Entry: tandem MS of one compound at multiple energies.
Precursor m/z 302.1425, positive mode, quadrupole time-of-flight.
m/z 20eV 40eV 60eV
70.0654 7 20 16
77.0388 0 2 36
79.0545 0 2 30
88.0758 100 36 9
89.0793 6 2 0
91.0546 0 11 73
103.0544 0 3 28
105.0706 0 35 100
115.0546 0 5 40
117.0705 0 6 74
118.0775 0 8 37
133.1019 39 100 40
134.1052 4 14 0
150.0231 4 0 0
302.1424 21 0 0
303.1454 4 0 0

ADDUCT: [M+H]+
FRAGMENTS: 133.1019 C10H13+; 118.0775 C9H10+; 117.0705 C9H9+; 115.0546 C9H7+; 88.0758 C4H10NO+; 77.0388 C6H5+; 70.0654 C4H8N+
FORMULA: C14H23NO4S
SMILES: Cc1cc(C)c(C)c(S(=O)(=O)N(CCO)CCO)c1C
